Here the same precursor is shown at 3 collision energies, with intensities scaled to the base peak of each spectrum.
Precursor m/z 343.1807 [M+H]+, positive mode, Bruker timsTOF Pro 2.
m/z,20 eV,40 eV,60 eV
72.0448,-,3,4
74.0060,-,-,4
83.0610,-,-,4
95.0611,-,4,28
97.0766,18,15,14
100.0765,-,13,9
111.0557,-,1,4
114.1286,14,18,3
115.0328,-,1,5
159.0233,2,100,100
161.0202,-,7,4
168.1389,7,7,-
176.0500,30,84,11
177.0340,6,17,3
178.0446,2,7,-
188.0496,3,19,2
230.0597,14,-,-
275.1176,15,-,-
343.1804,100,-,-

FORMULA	C15H26N4O3S
NAME	N-cyclopentyl-3-(1,2-dimethyl-1H-imidazole-4-sulfonamido)-N-ethylpropanamide
SMILES	CCN(C(=O)CCNS(=O)(=O)c1cn(C)c(C)n1)C1CCCC1
